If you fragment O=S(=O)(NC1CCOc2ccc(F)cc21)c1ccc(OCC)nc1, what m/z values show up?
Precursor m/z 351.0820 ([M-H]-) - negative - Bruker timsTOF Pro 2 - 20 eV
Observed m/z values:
186.0228,222 <C7H8NO3S->
259.0885,72
323.0510,999 <C14H12FN2O4S->
351.0824,962 <C16H16FN2O4S->
CCS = 190.7
